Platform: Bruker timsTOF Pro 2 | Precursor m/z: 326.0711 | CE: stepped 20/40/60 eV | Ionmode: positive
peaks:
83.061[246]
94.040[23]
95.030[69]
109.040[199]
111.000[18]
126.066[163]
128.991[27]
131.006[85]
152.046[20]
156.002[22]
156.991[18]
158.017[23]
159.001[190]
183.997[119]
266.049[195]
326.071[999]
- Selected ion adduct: [M+H]+
- Neutral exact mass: 325.0629
- Precursor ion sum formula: C14H14ClFN3O3+
- Which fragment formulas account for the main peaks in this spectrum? 266.049 C12H10ClFN3O+; 109.040 C5H5N2O+; 83.061 C4H7N2+
- m/z 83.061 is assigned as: C4H7N2+
- In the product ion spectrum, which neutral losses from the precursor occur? C2H4O2 (acetic acid) to 266.049
- What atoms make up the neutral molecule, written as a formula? C14H13ClFN3O3
- Double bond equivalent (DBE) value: 9
- Which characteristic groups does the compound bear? carboxylic acid, amide, benzene ring, pyrazole, aryl fluoride, aryl chloride
- Connectivity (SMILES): N(C(=O)c1ccnn1C)C(CC(=O)O)c1ccc(Cl)c(F)c1
- Annotated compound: 3-(4-chloro-3-fluorophenyl)-3-[(1-methyl-1H-pyrazol-5-yl)formamido]propanoic acid
